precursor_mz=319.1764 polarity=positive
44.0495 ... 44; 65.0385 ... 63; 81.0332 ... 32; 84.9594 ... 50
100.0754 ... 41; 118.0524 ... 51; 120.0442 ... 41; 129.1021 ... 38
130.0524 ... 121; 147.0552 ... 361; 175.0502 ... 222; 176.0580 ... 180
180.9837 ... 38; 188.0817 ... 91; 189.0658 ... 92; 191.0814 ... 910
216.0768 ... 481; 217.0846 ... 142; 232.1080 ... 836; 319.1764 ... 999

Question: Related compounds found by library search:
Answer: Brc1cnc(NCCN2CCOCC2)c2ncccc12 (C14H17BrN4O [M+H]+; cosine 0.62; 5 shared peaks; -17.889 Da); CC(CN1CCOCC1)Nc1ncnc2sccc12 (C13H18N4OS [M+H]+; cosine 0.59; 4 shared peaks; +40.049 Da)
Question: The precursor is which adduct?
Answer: [M+H]+
Question: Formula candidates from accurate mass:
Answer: C16H22N4O3 (-0.2 ppm), C12H26F3N2O2P (+2.3 ppm), C10H23N8O2P (+3.0 ppm), C9H19FN10O2 (+4.6 ppm); 14 CHNOPSFCl formulas within 5 ppm
Question: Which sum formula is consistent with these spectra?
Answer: C16H22N4O3
Question: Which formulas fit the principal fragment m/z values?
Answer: 232.1080 C12H14N3O2+, 216.0768 C11H10N3O2+, 191.0814 C10H11N2O2+, 175.0502 C9H7N2O2+, 147.0552 C8H7N2O+
Question: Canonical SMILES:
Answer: COc1cc2ncnc(N3CCN(CCO)CC3)c2cc1OC
Question: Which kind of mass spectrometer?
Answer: Orbitrap ID-X, MSn scans merged into one pseudo-MS2
Question: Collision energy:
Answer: stepped or merged NCE 20/40/45/60
